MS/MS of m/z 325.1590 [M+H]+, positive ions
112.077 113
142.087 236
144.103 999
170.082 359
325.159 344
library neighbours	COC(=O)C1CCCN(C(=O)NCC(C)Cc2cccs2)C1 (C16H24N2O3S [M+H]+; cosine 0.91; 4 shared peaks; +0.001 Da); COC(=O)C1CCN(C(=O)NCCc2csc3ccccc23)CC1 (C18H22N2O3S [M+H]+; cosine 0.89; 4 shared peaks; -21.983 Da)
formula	C16H24N2O3S
smiles	COC(=O)C1CCN(C(=O)NCC(C)Cc2cccs2)CC1
instrument	Bruker timsTOF Pro 2
collision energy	20 eV
ccs	174.6
